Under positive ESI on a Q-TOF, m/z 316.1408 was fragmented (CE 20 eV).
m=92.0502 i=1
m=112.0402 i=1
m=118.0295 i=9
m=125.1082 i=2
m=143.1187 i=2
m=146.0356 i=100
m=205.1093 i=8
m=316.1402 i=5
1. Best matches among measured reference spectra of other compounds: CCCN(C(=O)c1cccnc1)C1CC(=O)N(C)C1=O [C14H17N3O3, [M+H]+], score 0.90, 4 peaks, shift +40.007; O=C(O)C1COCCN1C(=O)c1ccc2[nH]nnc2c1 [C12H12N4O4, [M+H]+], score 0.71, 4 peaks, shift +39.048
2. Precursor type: [M+H]+
3. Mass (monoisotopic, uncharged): 315.1331
4. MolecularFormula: C15H17N5O3
5. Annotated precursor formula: C15H18N5O3+
6. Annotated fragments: 205.1093 C10H13N4O+; 146.0356 C7H4N3O+
7. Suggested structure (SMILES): CCCN(C(=O)c1ccc2[nH]nnc2c1)C1CC(=O)N(C)C1=O
8. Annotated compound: N-(1-methyl-2,5-dioxopyrrolidin-3-yl)-N-propyl-1H-1,2,3-benzotriazole-5-carboxamide
